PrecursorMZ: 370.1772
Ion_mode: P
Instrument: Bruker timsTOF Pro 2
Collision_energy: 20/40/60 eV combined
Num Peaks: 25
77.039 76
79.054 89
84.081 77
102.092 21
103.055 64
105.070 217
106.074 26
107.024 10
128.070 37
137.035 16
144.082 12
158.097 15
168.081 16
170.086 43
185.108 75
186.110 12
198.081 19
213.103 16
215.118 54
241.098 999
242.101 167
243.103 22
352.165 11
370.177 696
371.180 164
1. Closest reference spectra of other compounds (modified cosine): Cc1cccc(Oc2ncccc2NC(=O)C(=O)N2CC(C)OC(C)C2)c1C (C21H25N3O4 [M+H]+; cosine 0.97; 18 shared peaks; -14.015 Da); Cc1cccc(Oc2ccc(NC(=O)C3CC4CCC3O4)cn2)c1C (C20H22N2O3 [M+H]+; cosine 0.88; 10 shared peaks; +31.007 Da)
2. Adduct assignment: [M+H]+
3. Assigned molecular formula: C20H23N3O4
4. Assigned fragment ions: 241.098 C14H13N2O2+; 105.070 C8H9+; 84.081 C5H10N+; 79.054 C6H7+; 77.039 C6H5+
5. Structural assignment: Cc1cccc(Oc2ncccc2NC(=O)C(=O)N2CCCC(O)C2)c1C
